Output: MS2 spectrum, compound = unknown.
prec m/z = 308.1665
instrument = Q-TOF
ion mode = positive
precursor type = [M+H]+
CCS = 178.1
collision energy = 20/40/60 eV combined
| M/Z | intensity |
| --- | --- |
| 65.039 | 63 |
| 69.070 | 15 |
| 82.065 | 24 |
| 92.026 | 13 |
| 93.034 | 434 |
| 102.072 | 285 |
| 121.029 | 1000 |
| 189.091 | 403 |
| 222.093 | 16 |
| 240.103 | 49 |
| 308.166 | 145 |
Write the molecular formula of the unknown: C17H22FNO3. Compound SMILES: CC(C)=CCOc1cccc(C(=O)N2CC(F)CC2CO)c1. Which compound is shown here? [(2S,4S)-4-fluoro-1-{3-[(3-methylbut-2-en-1-yl)oxy]benzoyl}pyrrolidin-2-yl]methanol.
